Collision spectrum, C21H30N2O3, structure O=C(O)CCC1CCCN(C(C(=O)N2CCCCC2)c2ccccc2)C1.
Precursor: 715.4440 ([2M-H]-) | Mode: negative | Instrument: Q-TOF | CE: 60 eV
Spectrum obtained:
216.1404:38[C14H18NO-] 244.1339:100[C15H18NO2-] 272.1275:14[C16H18NO3-] 357.2189:28[C21H29N2O3-]
Ion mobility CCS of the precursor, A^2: 265.8
